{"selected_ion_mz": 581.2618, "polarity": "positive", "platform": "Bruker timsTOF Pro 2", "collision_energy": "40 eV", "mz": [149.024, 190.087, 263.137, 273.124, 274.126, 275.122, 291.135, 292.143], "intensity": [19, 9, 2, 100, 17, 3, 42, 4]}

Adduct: [2M+H]+
Formula: C15H18N2O4
Fragments: 291.135 C15H19N2O4+, 273.124 C15H17N2O3+, 190.087 C11H12NO2+, 149.024 C8H5O3+
Rdbe: 8
Smiles: CCN1CCCN(C(=O)c2cccc(C(=O)O)c2)CC1=O
Name: 3-(4-ethyl-3-oxo-1,4-diazepane-1-carbonyl)benzoic acid
